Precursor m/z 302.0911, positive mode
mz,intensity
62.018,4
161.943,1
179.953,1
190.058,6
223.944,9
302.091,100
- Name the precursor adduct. [M+H]+
- Possible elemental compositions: C13H11F4N3O (0.0 ppm), C8H17F2N5OS2 (-1.4 ppm), C10H21ClNO5P (-2.5 ppm), C11H16N3O5P (+3.5 ppm); 24 CHNOPSFCl formulas within 5 ppm
- Formula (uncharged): C13H11F4N3O
- Top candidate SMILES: Cc1nc(Nc2ccc(OC(F)F)cc2)cc(C(F)F)n1
- Instrument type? Orbitrap ID-X
- CE: 20% (normalized)
